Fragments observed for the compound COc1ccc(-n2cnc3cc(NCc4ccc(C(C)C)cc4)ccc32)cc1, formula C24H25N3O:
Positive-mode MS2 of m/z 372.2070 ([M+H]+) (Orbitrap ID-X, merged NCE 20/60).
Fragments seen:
tall [above 30% of base peak]: 239.106 [C14H13N3O+] 372.207 [C24H26N3O+] | medium [5-30%]: 105.070 [C8H9+] 133.101 [C10H13+] 196.087 [C12H10N3+] 212.095 224.082 [C13H10N3O+] | short [below 5%]: 91.054 [C7H7+] 208.087 [C13H10N3+] 238.098 [C14H12N3O+]
